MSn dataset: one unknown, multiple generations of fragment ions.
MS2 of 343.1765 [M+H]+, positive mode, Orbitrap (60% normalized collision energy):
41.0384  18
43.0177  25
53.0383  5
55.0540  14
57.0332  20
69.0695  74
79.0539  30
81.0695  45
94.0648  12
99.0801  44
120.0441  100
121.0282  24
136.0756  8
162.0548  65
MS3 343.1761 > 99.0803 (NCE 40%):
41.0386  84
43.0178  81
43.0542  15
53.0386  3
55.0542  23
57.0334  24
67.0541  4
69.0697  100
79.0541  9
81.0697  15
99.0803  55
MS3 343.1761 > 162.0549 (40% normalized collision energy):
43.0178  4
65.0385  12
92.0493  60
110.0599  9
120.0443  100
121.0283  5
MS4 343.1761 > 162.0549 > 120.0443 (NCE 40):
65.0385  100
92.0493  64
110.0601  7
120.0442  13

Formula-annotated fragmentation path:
C18H23N4O3+ -(C12H12N4O2)-> C6H11O+
C18H23N4O3+ -(C9H15N3O)-> C9H8NO2+ -(C2H2O)-> C7H6NO+
{"formula": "C18H22N4O3", "smiles": "CC(=O)Nc1ccc(C(=O)Nc2cnn(CC3CCOCC3)c2)cc1"}
